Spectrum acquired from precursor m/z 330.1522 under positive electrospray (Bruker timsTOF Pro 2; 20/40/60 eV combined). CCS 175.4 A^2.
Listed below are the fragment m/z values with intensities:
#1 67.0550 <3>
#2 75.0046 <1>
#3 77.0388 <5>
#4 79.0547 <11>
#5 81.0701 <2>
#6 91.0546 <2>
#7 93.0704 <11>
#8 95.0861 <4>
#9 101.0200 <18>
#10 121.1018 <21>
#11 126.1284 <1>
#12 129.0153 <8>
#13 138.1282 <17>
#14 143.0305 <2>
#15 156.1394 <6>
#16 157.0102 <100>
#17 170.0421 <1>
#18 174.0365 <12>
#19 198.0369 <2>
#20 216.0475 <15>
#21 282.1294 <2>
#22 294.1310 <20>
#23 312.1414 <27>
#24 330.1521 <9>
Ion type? [M+H]+. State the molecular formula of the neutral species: C16H21F2NO4. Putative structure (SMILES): Fc1c(O)ccc(C(=O)NC(CO)C(O)C2CCCCC2)c1F.
